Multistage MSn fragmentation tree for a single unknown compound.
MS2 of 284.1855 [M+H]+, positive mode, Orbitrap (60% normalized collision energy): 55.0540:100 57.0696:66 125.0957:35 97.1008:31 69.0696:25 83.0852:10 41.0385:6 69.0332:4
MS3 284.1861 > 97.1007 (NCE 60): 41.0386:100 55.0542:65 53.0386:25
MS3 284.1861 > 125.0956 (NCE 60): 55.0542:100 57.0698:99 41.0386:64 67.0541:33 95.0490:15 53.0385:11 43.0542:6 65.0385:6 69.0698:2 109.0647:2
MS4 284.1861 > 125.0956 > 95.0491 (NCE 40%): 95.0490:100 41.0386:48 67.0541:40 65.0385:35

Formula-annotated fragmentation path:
C15H26NO4+ -(C8H13NO4)-> C7H13+
C15H26NO4+ -(C7H13NO3)-> C8H13O+ -(C2H6)-> C6H7O+
{"formula": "C15H25NO4", "smiles": "COC(=O)C1(NC(=O)C2C(C)(C)C2(C)C)CCOCC1"}
